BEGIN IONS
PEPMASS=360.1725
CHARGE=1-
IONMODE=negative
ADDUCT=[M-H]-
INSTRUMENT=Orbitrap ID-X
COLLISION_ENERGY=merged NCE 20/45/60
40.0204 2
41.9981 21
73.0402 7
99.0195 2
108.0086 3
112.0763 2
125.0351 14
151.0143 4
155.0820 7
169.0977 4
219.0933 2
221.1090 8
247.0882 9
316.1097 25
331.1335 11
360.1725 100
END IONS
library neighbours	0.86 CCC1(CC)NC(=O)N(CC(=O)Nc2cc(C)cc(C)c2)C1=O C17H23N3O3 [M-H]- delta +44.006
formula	C19H24FN3O3
precursor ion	C19H23FN3O3-
fragments	331.1335 C17H18FN3O3-; 169.0977 C8H13N2O2-; 155.0820 C7H11N2O2-; 151.0143 C6H3N2O3-; 125.0351 C5H5N2O2-; 73.0402 C2H5N2O-; 41.9981 CNO-
diagnostic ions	41.9981 = cyanate
groups	amide, imide, urea, benzene ring, aryl fluoride
smiles	N(C(=O)CN1C(=O)NC(CC)(CC)C1=O)C1CCCc2ccc(F)cc21
